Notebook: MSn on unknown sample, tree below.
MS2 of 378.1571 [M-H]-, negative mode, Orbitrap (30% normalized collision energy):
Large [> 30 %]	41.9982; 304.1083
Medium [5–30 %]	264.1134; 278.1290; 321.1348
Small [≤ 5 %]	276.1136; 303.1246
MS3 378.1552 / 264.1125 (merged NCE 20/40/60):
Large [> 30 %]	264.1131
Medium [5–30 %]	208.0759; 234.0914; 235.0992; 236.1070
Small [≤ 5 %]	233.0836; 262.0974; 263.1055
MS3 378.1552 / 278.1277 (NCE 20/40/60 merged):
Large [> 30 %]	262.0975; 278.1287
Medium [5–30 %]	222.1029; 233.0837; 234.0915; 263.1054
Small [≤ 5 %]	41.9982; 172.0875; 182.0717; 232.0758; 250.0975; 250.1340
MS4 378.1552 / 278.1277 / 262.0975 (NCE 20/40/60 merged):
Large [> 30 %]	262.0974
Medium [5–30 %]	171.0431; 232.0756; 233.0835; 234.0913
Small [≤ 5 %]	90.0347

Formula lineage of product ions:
C20H20N5O3-, minus C4H6N2O2 gives C16H14N3O-
{"formula": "C20H21N5O3", "smiles": "CNC(=O)NC(=O)Cn1c2c(c(=O)n3nc(-c4cccc(C)c4)cc13)CCC2"}
